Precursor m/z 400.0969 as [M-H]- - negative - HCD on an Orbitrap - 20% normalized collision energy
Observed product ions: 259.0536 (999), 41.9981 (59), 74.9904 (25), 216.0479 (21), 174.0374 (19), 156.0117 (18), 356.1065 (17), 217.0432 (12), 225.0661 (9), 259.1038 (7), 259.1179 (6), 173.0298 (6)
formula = C19H19N3O5S
fragments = 259.0536 C13H11N2O2S-, 41.9981 CNO-
diagnostic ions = 41.9981 = cyanate
rdbe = 12
smiles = Cc1onc(-c2ccccc2)c1C(=O)NC1C(=O)N2C1SC(C)(C)C2C(=O)O
name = oxacillin
